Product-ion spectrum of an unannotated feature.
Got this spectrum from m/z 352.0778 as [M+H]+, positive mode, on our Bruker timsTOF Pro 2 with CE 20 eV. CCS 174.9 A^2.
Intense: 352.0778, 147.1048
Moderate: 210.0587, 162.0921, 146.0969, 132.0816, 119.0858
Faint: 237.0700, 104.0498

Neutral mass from [M+H]+: 352.0778 - 1.0073 = 351.0705 Da.
108 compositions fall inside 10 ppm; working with C17H18ClNO3S (+2.7 ppm; RDBE 9).
The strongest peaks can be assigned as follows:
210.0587 C10H12NO2S+, loss of C7H7ClO
147.1048 C10H13N+, loss of C7H6ClO3S
146.0969 C10H12N+, loss of C7H7ClO3S
132.0816 C9H10N+, loss of C8H9ClO3S
119.0858 C9H11+, loss of C8H8ClNO3S
These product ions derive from N1(S(=O)(=O)c2cc(Cl)ccc2OC)c2ccccc2CCC1C, molecular formula C17H18ClNO3S.
